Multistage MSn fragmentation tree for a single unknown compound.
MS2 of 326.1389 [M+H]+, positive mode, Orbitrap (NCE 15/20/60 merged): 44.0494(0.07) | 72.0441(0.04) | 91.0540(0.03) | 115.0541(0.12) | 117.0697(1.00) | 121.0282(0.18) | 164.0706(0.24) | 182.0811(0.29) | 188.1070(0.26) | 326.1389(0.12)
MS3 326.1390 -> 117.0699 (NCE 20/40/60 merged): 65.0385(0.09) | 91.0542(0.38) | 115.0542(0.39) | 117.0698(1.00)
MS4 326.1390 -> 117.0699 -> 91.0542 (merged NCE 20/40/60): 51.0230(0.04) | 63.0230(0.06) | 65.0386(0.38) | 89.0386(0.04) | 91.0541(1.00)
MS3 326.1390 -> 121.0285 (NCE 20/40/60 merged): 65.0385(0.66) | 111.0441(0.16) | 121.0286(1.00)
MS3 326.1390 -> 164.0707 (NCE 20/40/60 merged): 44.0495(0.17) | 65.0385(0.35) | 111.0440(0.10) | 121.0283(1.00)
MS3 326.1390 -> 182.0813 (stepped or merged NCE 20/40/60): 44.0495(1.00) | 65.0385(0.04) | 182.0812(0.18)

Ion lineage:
C19H20NO4+ -(C10H11NO4)-> C9H9+ -(C2H2)-> C7H7+
C19H20NO4+ -(C12H15NO2)-> C7H5O2+
C19H20NO4+ -(C10H10O2)-> C9H10NO2+
C19H20NO4+ -(C10H8O)-> C9H12NO3+
Question: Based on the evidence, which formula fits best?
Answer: C19H19NO4
Question: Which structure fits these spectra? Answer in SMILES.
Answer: O=C(O)c1ccc(OCCNC(=O)C2CCc3ccccc32)cc1
